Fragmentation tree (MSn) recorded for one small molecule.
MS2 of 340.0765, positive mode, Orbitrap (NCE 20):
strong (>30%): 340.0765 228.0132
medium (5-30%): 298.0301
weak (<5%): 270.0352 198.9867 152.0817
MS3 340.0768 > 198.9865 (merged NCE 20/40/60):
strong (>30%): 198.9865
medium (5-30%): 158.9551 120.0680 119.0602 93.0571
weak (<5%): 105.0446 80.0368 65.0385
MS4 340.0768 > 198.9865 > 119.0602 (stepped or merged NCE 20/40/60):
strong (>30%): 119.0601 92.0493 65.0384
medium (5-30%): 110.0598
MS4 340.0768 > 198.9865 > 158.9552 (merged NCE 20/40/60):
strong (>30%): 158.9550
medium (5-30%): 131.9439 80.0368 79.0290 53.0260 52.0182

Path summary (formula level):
C13H19BrN5O+ -(C6H11N3O)-> C7H8BrN2+ -(BrH)-> C7H7N2+
C13H19BrN5O+ -(C6H11N3O)-> C7H8BrN2+ -(C3H4)-> C4H4BrN2+
What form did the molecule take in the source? [M+H]+
State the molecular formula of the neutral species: C13H18BrN5O
Tentative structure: CC(C)c1noc(CN2CC(Cn3cc(Br)cn3)C2)n1
